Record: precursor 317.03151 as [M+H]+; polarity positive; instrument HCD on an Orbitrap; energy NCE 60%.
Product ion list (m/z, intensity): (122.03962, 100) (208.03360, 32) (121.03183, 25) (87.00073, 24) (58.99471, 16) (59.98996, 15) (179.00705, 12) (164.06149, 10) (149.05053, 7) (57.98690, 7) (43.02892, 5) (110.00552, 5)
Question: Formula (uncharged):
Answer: C14H9FN4S2
Question: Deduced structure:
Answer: Fc1ccc(-c2nnc3n2N=C(c2cccs2)CS3)cc1
